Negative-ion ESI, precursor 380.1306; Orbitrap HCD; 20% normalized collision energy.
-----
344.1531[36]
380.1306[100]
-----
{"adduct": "[M+Cl]-", "formula": "C17H23N5OS", "rdbe": "9", "smiles": "CC1CCCCC1NC(=O)CSc1nnc(-c2ccccc2)n1N"}
